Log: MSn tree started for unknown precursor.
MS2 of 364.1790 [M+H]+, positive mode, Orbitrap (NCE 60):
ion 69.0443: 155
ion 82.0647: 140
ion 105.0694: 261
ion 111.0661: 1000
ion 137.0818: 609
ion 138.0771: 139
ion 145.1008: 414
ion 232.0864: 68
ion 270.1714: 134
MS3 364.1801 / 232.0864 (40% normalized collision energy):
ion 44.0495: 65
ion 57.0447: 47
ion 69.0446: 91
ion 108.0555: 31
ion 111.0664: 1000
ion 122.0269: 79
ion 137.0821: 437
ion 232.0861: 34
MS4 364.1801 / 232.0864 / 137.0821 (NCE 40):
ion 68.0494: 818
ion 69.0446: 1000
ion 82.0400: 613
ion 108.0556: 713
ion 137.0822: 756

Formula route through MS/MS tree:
C17H26N5O2S+, minus C10H12 gives C7H14N5O2S+, minus CH5NO2S gives C6H9N4+
{"formula": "C17H25N5O2S", "smiles": "Cn1c(C(C)NS(C)(=O)=O)nnc1N1CCC(c2ccc(C)cc2)C1"}
